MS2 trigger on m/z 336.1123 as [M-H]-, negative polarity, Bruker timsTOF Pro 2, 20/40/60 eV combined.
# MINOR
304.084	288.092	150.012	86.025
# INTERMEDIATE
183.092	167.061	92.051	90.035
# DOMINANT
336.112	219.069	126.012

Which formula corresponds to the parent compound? C16H20ClN3O3
Putative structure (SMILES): CC(C)c1c(C(=O)NC(CO)CO)cnn1-c1ccccc1Cl
